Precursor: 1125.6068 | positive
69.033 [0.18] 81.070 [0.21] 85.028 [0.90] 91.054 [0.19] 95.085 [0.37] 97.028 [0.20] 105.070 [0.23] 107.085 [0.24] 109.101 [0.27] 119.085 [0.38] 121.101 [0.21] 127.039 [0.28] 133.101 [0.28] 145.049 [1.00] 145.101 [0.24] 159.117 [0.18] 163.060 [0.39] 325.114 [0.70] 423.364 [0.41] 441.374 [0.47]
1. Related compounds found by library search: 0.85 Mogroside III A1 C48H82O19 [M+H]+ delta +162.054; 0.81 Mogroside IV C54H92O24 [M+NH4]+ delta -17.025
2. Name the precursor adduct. [M+H]+
3. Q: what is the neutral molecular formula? C54H92O24
4. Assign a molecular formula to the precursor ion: C54H93O24+
5. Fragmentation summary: 325.114 C12H21O10+, 145.049 C6H9O4+, 85.028 C4H5O2+
6. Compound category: Steroidal glycosides
7. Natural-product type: Terpenoids; Triterpenoids
8. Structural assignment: CC(CCC(OC1OC(COC2OC(CO)C(O)C(O)C2O)C(O)C(O)C1O)C(C)(C)O)C1CCC2(C)C3CC=C4C(CCC(OC5OC(COC6OC(CO)C(O)C(O)C6O)C(O)C(O)C5O)C4(C)C)C3(C)C(O)CC12C
9. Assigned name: Mogroside IV-A
10. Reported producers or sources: Siraitia grosvenorii
11. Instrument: Orbitrap ID-X
12. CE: NCE 15/20/60 merged
